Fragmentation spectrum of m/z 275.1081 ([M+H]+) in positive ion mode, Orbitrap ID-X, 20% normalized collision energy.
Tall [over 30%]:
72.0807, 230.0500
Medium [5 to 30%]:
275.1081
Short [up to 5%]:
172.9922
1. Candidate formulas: C9H15FN6OS (-1.4 ppm), C13H20Cl2N2 (+1.7 ppm), C13H16F2O4 (-3.1 ppm), C8H19FN2O5S (+3.5 ppm), C11H19ClN4S (-3.9 ppm); 16 CHNOPSFCl formulas within 5 ppm
2. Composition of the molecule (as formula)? C13H20Cl2N2
3. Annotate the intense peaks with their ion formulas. 230.0500 C11H14Cl2N+, 72.0807 C4H10N+
4. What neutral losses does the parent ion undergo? C2H7N (dimethylamine or ethylamine) to 230.0500
5. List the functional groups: tertiary amine; benzene ring; aryl chloride
6. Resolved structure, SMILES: CN(C)CCN(C)CCc1ccc(Cl)c(Cl)c1
